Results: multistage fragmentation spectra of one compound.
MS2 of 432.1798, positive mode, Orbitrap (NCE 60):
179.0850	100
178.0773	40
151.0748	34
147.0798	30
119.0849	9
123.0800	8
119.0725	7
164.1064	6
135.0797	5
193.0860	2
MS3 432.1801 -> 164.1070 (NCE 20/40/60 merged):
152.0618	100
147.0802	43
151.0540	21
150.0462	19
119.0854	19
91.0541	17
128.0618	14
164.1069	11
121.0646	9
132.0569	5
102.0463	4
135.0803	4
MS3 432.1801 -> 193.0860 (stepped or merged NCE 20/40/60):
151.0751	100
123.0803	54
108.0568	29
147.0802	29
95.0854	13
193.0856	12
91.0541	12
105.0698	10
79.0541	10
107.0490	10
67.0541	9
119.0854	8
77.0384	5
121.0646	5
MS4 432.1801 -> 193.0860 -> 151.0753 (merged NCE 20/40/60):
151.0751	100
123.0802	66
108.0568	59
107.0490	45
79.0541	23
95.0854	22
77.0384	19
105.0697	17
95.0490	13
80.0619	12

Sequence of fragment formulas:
C26H26NO5+ -(C16H12O4)-> C10H14NO+
C26H26NO5+ -(C15H13NO2)-> C11H13O3+ -(C2H2O)-> C9H11O2+
1. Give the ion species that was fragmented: [M+H]+
2. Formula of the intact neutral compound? C26H25NO5
3. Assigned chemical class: Organic acids and derivatives / Carboxylic acids and derivatives
4. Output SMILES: c1cccc2c1-c1ccccc1C2COC(=O)NC(Cc1c(C)cc(O)cc1C)C(=O)O
5. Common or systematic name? Fmoc-D-2,6-Dimethyltyrosine
